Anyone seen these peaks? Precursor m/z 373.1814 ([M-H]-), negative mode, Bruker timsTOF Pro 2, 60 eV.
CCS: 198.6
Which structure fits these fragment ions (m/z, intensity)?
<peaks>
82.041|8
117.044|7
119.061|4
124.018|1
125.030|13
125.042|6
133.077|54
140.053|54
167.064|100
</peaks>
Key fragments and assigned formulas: 167.064 C8H11N2S-, 140.053 C7H10NS-, 133.077 C8H9N2-. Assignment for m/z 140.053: C7H10NS-. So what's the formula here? C18H26N6OS. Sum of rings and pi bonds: 9. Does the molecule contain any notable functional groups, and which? tertiary amine; urea; piperidine; pyrazole; thiazole. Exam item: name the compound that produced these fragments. 3-(6-methyl-4,5,6,7-tetrahydro-1,3-benzothiazol-2-yl)-1-[1-(1-methylpiperidin-4-yl)-1H-pyrazol-3-yl]urea. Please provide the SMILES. CC1CCc2nc(NC(=O)Nc3ccn(C4CCN(C)CC4)n3)sc2C1.
